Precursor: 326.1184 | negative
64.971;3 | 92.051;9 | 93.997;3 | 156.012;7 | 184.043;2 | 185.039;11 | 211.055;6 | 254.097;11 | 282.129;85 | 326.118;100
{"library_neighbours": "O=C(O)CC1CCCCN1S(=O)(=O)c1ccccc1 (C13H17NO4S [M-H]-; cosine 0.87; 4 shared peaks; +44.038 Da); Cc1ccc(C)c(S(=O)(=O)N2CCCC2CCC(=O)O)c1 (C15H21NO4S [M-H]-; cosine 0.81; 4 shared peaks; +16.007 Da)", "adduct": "[M-H]-", "candidate_formulas": "C14H21N3O4S (+1.2 ppm), C14H19ClFN5O (-1.6 ppm), C11H20ClF2N5O2 (-5.1 ppm), C10H17N9O2S (+9.4 ppm), C9H19F2N7O2S (-9.9 ppm); 50 CHNOPSFCl formulas within 10 ppm", "formula": "C14H21N3O4S", "precursor_ion": "C14H20N3O4S-", "fragments": "282.129 C13H20N3O2S-; 254.097 C11H16N3O2S-; 211.055 C9H11N2O2S-; 185.039 C7H9N2O2S-; 156.012 C6H6NO2S-; 92.051 C6H6N-", "smiles": "CNS(=O)(=O)c1ccccc1N1CCN(C(C)C(=O)O)CC1", "instrument": "Bruker timsTOF Pro 2", "collision_energy": "stepped 20/40/60 eV", "ccs": "171.7"}
